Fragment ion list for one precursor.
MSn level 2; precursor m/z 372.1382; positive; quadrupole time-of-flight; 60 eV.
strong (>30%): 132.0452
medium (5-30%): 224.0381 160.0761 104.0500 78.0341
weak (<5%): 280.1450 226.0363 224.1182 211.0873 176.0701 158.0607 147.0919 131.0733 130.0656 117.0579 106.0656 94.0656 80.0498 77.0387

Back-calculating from [M+H]+, 372.1382 - 1.0073 yields a neutral mass of 371.1309 Da.
Formula: C19H21N3O3S, +1.5 ppm, RDBE 11 (one of 94 candidates at 10 ppm).
Fragment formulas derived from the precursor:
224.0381 C10H10NO3S+, loss of C9H12N2
160.0761 C10H10NO+, loss of C9H12N2O2S
132.0452 C8H6NO+, loss of C11H16N2O2S
117.0579 C8H7N+, loss of C11H15N2O3S
104.0500 C7H6N+, loss of C12H16N2O3S
80.0498 C5H6N+, loss of C14H16N2O3S
78.0341 C5H4N+, loss of C14H18N2O3S
77.0387 C6H5+, loss of C13H17N3O3S; phenyl
Each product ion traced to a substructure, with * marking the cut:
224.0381 *C(=O)c1ccc(N2CCCS2(=O)=O)cc1
117.0579 *CCC(*)c1ccncc1
104.0500 *CC(*)c1ccncc1
80.0498 *c1ccncc1
Identified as O=C(c1ccc(N2CCCS2(=O)=O)cc1)N1CCCC1c1ccncc1 (molecular formula C19H21N3O3S).
